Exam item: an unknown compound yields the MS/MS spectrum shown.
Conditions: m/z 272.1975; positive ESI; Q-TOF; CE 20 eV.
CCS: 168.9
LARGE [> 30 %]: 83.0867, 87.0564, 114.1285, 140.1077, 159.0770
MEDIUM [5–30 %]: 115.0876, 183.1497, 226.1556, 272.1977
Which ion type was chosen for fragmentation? [M+H]+. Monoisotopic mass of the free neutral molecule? 271.1896. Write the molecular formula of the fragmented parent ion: C13H26N3O3+. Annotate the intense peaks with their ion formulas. 226.1556 C11H20N3O2+; 183.1497 C10H19N2O+; 159.0770 C6H11N2O3+; 140.1077 C8H14NO+; 115.0876 C5H11N2O+; 114.1285 C7H16N+; 87.0564 C3H7N2O+; 83.0867 C6H11+. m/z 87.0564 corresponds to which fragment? C3H7N2O+. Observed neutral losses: C2H6O (ethanol) to 226.1556. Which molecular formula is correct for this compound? C13H25N3O3. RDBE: 3. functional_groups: urea; carbamate. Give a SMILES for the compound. CCOC(=O)NCCNC(=O)N(C)CC1CCCC1.
